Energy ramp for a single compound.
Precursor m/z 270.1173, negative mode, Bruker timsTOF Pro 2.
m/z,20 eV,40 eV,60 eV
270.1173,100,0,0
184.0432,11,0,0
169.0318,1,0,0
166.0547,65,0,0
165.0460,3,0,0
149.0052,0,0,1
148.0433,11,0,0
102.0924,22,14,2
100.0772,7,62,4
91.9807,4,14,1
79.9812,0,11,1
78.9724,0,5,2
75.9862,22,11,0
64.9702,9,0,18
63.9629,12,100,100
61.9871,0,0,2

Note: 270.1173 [C13H20NO3S-] is the top peak at low CE, replaced by 63.9629 [O2S-] once the energy is high.
adduct: [M-H]-
fragments: 184.0432 C8H10NO2S-; 166.0547 C5H12NO3S-; 148.0433 C5H10NO2S-; 102.0924 C5H12NO-; 100.0772 C5H10NO-; 91.9807 CH2NO2S-; 79.9812 H2NO2S-; 75.9862 CH2NOS-
formula: C13H21NO3S
smiles: C(O)(CCC)CNS(=O)(=O)Cc1ccccc1C
